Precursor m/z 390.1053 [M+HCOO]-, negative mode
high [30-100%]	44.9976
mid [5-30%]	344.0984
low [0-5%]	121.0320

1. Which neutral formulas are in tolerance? C11H20FNO10 (-0.1 ppm), C15H23NO4S2 (+0.7 ppm), C12H21F2NO6S (+3.9 ppm), C12H16FN5O6 (-4.0 ppm); 35 CHNOPSFCl formulas within 5 ppm
2. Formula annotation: C15H23NO4S2
3. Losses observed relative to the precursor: CH2O2 (formic acid from the adduct) to 344.0984
4. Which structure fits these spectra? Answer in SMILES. c1ccc(C)cc1CS(=O)(=O)N1CC(S(=O)(=O)CC(C)C)C1
5. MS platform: Orbitrap ID-X
6. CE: 20% (normalized)
